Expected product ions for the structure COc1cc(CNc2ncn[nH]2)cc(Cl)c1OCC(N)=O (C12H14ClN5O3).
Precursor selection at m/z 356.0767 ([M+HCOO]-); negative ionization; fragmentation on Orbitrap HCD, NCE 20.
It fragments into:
DOMINANT, above 30% of base peak: 310.069,278.043
INTERMEDIATE, 5-30%: 250.048,83.036,253.048,196.016
MINOR, below 5%: 274.093,95.035
